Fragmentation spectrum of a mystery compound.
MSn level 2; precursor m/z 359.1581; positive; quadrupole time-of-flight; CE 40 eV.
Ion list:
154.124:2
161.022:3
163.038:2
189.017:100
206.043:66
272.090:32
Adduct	[M+H]+
Precursor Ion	C17H22F3N2O3+
Formula	C17H21F3N2O3
Rdbe	7
Smiles	O=C(NC1CCCC1N1CCC(O)C1)c1cccc(OC(F)(F)F)c1
